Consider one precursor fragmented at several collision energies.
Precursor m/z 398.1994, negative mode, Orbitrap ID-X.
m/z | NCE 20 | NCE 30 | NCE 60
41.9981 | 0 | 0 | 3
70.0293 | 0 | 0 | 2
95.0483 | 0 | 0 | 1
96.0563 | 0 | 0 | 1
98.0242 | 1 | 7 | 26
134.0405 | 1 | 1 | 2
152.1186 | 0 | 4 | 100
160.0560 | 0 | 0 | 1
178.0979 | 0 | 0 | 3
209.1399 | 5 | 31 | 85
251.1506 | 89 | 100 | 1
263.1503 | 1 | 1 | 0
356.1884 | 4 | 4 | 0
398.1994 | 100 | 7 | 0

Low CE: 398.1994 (C21H25FN5O2-) most intense. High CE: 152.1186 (C8H14N3-) most intense.
1. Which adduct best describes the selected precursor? [M-H]-
2. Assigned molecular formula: C21H26FN5O2
3. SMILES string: c1c(NC(=O)C(Cc2c[nH]c3cc(F)ccc23)NC(C)=O)n[nH]c1CC(C)(C)C
